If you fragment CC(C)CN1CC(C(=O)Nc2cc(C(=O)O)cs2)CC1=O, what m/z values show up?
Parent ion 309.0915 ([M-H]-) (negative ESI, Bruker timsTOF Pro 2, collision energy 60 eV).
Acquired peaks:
80.9813 (100) (C4HS-); 98.0070 (30) (C4H4NS-); 98.0252 (21) (C4H4NO2-); 126.0922 (20) (C7H12NO-); 154.0873 (15) (C8H12NO2-); 207.1163 (13); 81.9759 (12); 96.9998 (9) (C4H3NS-); 70.0303 (9) (C3H4NO-); 159.0563 (8); 231.1146 (7); 70.9961 (5)
CCS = 176.7
